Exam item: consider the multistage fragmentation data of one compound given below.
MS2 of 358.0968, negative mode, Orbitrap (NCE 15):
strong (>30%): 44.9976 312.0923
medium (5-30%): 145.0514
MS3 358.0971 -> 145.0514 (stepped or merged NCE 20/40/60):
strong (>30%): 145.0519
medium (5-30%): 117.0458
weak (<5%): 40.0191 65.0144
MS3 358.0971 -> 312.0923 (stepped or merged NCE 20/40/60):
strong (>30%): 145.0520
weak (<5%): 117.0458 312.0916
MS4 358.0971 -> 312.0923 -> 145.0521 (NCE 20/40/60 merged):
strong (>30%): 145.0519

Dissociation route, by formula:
C16H16N5O3S- -(C9H11NO3S)-> C7H5N4-
C16H16N5O3S- -(CH2O2)-> C15H14N5OS- -(C8H9NOS)-> C7H5N4-
adduct	[M+HCOO]-
formula	C15H15N5OS
smiles	c1(-c2cnccn2)ccn(CCNC(=O)Cc2ccsc2)n1
